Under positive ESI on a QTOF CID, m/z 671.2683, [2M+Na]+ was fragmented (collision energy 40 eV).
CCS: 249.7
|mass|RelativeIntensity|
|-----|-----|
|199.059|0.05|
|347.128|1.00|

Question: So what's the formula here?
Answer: C18H17FN4O
Question: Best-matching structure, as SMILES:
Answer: CN(C(=O)c1nccn2ccnc12)C(c1ccc(F)cc1)C1CC1
